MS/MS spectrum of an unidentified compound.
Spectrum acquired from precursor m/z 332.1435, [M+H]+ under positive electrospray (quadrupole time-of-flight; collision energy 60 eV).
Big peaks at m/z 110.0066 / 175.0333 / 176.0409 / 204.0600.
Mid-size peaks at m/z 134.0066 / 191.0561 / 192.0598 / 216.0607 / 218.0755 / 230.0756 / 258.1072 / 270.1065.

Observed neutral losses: C3H6O2 (C3H6O2 (methyl acetate or propionic acid)) to 258.1072
MolecularFormula: C17H21N3O2S
Name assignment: 3-{1-[6-methyl-2-(thiophen-2-yl)pyrimidin-4-yl]piperidin-3-yl}propanoic acid
Canonical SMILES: Cc1cc(N2CCCC(CCC(=O)O)C2)nc(-c2cccs2)n1
